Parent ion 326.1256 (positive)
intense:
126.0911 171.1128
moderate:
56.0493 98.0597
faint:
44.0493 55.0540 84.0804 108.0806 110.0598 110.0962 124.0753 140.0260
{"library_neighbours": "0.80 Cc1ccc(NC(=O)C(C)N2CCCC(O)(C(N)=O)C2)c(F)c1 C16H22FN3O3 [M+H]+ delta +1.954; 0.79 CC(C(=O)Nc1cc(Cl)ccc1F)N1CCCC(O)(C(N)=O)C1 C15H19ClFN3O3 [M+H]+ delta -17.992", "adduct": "[M+H]+", "candidate_formulas": "C16H15N5O3 (+2.6 ppm), C8H16F5N5O3 (+3.1 ppm), C15H20ClN3O3 (-3.1 ppm), C10H17F2N5O5 (-4.5 ppm); 22 CHNOPSFCl formulas within 5 ppm", "formula": "C15H20ClN3O3", "groups": "amide; alcohol; tertiary amine; benzene ring; piperidine; aryl chloride", "smiles": "c1(NC(=O)C(C)N2CCC(O)(C(N)=O)CC2)ccccc1Cl", "instrument": "Orbitrap ID-X", "collision_energy": "NCE 60"}
